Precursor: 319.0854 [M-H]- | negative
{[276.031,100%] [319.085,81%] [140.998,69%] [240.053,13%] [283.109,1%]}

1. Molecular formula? C16H17ClN2O3
2. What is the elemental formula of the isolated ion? C16H16ClN2O3-
3. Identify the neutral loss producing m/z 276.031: C3H7
4. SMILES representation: Cc1ccc(C(=O)Nc2ccc(OC(C)C)cc2Cl)c(=O)[nH]1
5. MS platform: Bruker timsTOF Pro 2
6. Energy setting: stepped 20/40/60 eV
7. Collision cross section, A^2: 190.9
